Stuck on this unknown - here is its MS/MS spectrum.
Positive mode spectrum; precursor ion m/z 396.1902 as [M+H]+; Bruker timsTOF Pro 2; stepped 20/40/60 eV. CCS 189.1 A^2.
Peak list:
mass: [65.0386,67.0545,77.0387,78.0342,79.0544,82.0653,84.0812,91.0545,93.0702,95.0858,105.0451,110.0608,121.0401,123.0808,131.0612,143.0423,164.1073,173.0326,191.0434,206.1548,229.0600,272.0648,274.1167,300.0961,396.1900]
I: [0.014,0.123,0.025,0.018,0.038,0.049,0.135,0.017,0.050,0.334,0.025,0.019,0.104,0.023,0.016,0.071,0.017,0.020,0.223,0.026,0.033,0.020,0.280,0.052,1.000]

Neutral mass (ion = [M+H]+): 396.1902 - 1.0073 = 395.1829 Da.
Formula: C20H24F3N3O2, +2.2 ppm, RDBE 9 (one of 87 candidates at 10 ppm).
Identify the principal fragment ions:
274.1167 C12H15F3N3O+, loss of C8H10O
191.0434 C7H6F3N2O+, loss of C13H19NO
95.0858 C7H11+, loss of C13H14F3N3O2
84.0812 C5H10N+, loss of C15H15F3N2O2; tetrahydropyridinium (piperidine type)
67.0545 C5H7+, loss of C15H18F3N3O2
Which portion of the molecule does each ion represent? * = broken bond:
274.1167 *N1CCC(N(C(=O)C(F)(F)F)c2cccnc2)CC1
191.0434 *N(C(=O)C(F)(F)F)c1cccnc1
95.0858 *C(CC=C)CC=C
84.0812 *C1CCN(*)CC1
What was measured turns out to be C=CCC(CC=C)C(=O)N1CCC(N(C(=O)C(F)(F)F)c2cccnc2)CC1, i.e. C20H24F3N3O2.
